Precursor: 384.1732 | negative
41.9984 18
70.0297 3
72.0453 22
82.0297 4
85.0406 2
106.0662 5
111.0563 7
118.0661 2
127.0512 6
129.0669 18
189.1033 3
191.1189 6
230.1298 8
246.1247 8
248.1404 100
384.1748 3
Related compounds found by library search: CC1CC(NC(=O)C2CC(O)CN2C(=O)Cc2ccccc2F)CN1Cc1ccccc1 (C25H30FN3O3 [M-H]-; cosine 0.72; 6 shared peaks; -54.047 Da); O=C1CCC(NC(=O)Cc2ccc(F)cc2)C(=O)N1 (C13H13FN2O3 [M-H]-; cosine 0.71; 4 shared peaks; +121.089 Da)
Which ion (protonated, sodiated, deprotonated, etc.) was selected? [M-H]-
Provide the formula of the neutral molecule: C21H24FN3O3
Best-matching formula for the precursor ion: C21H23FN3O3-
Which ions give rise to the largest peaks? 248.1404 C13H18N3O2-; 246.1247 C13H16N3O2-; 129.0669 C5H9N2O2-; 72.0453 C3H6NO-; 41.9984 CNO-
Proposed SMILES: CCc1cnccc1CNC(=O)C1CC(O)CN1C(=O)Cc1ccccc1F
Instrument: Orbitrap ID-X, MSn scans merged into one pseudo-MS2
Which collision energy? merged NCE 20/30/40/60
